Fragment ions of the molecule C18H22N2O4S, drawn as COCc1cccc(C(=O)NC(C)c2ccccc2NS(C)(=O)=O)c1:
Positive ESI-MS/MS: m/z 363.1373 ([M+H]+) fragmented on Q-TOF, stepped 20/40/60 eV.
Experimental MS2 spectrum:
89.039 4 C7H5+
91.055 7 C7H7+
118.066 23 C8H8N+
119.074 100 C8H9N+
134.061 4 C8H8NO+
149.061 11 C9H9O2+
166.087 8 C9H12NO2+
198.059 34 C9H12NO2S+
